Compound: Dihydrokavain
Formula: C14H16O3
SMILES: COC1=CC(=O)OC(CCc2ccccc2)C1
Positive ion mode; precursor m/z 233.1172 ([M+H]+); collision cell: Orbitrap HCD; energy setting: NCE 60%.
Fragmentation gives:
65.0384 3
91.0541 100
115.0542 30
117.0698 42
128.0621 3
129.0700 5
153.0700 5
155.0856 4
